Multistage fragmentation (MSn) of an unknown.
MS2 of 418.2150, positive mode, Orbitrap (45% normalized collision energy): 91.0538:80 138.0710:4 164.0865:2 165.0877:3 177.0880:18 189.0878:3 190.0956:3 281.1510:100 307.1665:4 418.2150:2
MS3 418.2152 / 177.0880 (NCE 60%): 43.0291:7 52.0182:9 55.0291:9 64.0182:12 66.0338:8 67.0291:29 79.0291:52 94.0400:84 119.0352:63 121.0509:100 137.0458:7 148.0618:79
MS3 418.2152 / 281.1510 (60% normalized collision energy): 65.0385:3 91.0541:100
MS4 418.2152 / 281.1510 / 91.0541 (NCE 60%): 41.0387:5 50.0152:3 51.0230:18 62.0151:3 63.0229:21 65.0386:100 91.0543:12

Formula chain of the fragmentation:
C23H25FN7+, minus C16H16FN gives C7H9N6+
C23H25FN7+, minus C8H8FN gives C15H17N6+, minus C8H10N6 gives C7H7+
1. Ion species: [M+H]+
2. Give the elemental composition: C23H24FN7
3. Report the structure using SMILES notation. Cn1ncc2c(NCc3ccccc3)nc(N3CCN(c4ccc(F)cc4)CC3)nc21
